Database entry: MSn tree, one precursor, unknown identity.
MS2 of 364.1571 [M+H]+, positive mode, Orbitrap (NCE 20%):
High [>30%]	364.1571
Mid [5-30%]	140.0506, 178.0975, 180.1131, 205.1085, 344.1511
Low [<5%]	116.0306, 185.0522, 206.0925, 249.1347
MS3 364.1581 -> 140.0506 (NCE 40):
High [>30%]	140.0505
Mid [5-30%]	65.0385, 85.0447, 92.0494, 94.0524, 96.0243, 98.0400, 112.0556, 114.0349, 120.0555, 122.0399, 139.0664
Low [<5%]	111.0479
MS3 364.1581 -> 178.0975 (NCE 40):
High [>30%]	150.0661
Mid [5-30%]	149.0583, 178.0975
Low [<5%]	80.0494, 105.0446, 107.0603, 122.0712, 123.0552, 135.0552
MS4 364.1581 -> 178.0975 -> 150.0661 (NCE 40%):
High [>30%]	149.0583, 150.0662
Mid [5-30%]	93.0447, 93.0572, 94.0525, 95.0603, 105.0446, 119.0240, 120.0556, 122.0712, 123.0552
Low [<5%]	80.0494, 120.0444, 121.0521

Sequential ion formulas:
C17H20F2N5O2+ -(C8H8F2N2O)-> C9H12N3O+ -(C2H4)-> C7H8N3O+
Formula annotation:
C17H19F2N5O2
Assigned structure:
CCn1nc2c(cc1=O)CN(C(=O)NC(C)c1c(F)cncc1F)CC2
